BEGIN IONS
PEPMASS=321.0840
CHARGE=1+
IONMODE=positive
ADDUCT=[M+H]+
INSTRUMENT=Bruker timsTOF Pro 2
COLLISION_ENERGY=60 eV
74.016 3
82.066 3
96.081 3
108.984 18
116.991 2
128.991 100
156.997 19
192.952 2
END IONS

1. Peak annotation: 128.991 C6H3ClF+; 108.984 C6H2Cl+
2. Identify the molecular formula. C13H18ClFN2O2S
3. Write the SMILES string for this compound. CC(N)C1CCCN(S(=O)(=O)c2cc(F)ccc2Cl)C1
